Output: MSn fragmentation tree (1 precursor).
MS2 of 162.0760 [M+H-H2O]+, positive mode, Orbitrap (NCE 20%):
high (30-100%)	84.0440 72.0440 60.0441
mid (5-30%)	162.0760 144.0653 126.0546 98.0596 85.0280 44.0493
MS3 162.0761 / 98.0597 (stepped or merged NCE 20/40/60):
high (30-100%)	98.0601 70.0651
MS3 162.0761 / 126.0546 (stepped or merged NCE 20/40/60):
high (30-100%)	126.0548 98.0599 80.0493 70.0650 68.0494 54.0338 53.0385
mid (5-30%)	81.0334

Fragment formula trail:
C6H12NO4+, minus CH4O3 gives C5H8NO+
C6H12NO4+, minus H4O2 gives C6H8NO2+
- Top-ranked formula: C6H13NO5
- Top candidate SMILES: NC(C(O)C=O)C(O)C(O)CO
- What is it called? Kanosamine
